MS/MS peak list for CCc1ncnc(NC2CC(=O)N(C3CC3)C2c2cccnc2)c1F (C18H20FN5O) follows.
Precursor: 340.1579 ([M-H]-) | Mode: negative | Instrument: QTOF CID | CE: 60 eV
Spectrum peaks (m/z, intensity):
#m/z,intensidade,atribuição
67.0302,7,
81.0452,4,
102.0353,4,C7H4N-
105.0344,26,C7H5O-
120.0567,8,C6H6N3-
120.0599,5,
125.0359,9,
125.0393,53,
140.0637,100,C6H7FN3-
140.0702,27,
171.0538,2,
173.0572,6,
CCS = 182.5
